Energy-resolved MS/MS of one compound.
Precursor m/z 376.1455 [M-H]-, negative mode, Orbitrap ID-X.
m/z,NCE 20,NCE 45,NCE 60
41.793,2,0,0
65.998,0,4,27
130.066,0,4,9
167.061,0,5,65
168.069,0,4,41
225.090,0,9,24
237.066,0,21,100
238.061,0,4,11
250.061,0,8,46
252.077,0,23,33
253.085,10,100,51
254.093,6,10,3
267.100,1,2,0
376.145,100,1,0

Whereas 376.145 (C22H19FN3O2-) is the most intense fragment under gentle conditions, 237.066 (C14H9N2O2-) prevails under harsh ones.
FRAGMENTS	253.085 C14H11N3O2-; 252.077 C14H10N3O2-; 250.061 C14H8N3O2-; 238.061 C13H8N3O2-; 237.066 C14H9N2O2-; 168.069 C11H8N2-; 167.061 C11H7N2-; 65.998 C3NO-
FORMULA	C22H20FN3O2
SMILES	Cc1[nH]c2ccccc2c1C1=C(NCCc2ccc(F)cc2)C(=O)N(C)C1=O
NAME	IM-12
